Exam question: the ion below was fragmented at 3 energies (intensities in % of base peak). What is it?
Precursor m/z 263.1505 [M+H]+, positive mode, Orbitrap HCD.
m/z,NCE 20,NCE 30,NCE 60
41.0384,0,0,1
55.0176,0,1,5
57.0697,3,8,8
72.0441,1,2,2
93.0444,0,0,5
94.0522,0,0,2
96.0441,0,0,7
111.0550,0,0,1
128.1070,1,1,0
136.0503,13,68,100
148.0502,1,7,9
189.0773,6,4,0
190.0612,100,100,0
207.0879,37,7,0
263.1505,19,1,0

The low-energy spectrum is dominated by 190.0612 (C9H8N3O2+), the high-energy spectrum by 136.0503 (C6H6N3O+).
FRAGMENTS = 207.0879 C9H11N4O2+, 190.0612 C9H8N3O2+, 136.0503 C6H6N3O+
FORMULA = C13H18N4O2
SMILES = n1(CCC(=O)NC(C)(C)C)nc2ccccn2c1=O
